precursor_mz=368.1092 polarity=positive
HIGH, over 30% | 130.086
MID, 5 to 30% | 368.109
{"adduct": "[M+H]+", "formula": "C16H21N3O3S2", "fragments": "130.086 C6H12NO2+", "smiles": "O=C(CCCSc1nc2sc3c(c2c(=O)[nH]1)CCCC3)NCCO", "instrument": "Orbitrap ID-X", "collision_energy": "NCE 20%"}
